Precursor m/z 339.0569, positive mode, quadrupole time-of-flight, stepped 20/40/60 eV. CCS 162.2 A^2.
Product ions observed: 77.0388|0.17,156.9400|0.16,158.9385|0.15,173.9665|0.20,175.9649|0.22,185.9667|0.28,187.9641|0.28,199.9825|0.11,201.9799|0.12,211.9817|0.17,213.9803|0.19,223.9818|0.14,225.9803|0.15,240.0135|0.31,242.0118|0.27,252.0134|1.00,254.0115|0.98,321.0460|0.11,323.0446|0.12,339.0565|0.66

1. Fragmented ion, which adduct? [M+H]+
2. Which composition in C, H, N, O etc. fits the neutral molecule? C12H15BrN6O
3. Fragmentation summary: 252.0134 C10H11BrN3+, 240.0135 C9H11BrN3+, 211.9817 C7H7BrN3+, 185.9667 C5H5BrN3+, 173.9665 C4H5BrN3+
4. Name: 1-(5-bromopyrimidin-2-yl)-3-[(1H-1,2,3-triazol-1-yl)methyl]piperidin-3-ol
5. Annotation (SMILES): c1(N2CCCC(O)(Cn3ccnn3)C2)ncc(Br)cn1
